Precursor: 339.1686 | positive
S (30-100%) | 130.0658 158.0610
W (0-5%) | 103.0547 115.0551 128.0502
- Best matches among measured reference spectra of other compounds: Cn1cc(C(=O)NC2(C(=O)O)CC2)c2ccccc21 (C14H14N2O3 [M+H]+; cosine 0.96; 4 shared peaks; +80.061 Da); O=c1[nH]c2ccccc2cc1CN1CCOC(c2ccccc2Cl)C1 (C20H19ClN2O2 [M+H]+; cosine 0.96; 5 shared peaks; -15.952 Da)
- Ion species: [M+H]+
- Formula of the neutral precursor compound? C18H21F3N2O
- Annotated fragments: 158.0610 C10H8NO+
- Fragment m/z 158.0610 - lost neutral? C8H14F3N
- Annotated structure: CCCC1(C(F)(F)F)CCCN1Cc1cc2ccccc2[nH]c1=O
- MS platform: Bruker timsTOF Pro 2
- CE: 40 eV
- Collision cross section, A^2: 172.0
